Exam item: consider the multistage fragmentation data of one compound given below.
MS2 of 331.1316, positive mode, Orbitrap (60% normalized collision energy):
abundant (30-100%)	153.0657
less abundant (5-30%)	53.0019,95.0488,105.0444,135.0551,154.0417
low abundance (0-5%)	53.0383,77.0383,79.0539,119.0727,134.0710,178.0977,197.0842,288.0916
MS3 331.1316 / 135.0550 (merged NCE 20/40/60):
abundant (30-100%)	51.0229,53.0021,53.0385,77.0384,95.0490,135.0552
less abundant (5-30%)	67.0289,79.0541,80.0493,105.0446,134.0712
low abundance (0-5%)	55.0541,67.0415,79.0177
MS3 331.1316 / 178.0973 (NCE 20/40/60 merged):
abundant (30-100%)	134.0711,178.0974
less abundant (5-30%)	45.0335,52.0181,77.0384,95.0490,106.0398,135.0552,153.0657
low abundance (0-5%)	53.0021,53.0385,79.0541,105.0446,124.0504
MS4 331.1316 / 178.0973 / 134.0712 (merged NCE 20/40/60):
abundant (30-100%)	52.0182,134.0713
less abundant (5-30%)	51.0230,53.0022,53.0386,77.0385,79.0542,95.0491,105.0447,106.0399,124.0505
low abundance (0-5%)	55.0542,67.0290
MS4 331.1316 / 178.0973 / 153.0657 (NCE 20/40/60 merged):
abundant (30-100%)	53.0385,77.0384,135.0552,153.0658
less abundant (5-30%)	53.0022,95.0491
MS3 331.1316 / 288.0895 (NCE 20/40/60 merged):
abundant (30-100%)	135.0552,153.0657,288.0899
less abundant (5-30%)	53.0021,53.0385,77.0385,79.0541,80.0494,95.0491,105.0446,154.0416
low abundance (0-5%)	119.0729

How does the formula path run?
C17H20ClN4O+, minus C10H13ClN2 gives C7H7N2O+
C17H20ClN4O+, minus C8H8ClN gives C9H12N3O+, minus C2H4O gives C7H8N3+
C17H20ClN4O+, minus C2H5N gives C15H15ClN3O+
{"adduct": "[M+H]+", "formula": "C17H19ClN4O", "smiles": "Clc1ccc(N2CCN(C(=O)c3cc(C4CC4)[nH]n3)CC2)cc1", "name": "1-(4-CHLOROPHENYL)-4-(3-CYCLOPROPYL-1H-PYRAZOLE-5-CARBONYL)PIPERAZINE"}
